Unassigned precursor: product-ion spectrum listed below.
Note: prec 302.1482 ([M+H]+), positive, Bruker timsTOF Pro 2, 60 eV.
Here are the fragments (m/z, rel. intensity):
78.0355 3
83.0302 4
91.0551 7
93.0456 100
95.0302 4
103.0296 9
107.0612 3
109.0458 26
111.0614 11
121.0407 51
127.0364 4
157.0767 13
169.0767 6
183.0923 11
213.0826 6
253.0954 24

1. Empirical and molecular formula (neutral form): C14H18F3N3O
2. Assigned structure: CNC(=O)c1cccnc1NC1CCC(C(F)(F)F)CC1
